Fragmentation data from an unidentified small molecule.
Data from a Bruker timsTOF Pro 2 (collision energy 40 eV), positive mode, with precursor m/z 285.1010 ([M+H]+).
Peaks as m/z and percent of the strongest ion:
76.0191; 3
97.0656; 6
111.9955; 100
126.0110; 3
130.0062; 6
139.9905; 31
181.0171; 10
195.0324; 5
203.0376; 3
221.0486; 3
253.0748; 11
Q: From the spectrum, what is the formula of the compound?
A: C13H17ClN2O3
Q: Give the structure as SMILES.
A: COCC1CC(OC)CN1C(=O)c1ccc(Cl)cn1
